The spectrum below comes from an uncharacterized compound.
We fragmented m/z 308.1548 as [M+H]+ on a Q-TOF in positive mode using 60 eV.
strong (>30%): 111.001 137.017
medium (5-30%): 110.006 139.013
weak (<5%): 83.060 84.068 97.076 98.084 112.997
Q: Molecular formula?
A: C14H21N5OS
Q: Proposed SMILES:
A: CCNC(=O)CN1CCN(Cc2cn3ccsc3n2)CC1
